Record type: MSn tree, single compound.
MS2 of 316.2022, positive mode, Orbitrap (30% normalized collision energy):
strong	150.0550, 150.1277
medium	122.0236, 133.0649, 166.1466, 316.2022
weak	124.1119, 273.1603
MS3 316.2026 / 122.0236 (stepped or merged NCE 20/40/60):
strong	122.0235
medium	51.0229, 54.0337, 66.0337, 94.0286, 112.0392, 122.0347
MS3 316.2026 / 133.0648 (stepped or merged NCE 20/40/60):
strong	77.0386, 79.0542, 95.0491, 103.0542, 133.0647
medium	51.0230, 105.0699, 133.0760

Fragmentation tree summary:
C18H26N3O2+, minus C12H22N2 gives C6H4NO2+
{"adduct": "[M+H]+", "formula": "C18H25N3O2", "smiles": "CCOc1ccc(C(=O)N2CC(N3CC4CCCC4C3)C2)cn1"}
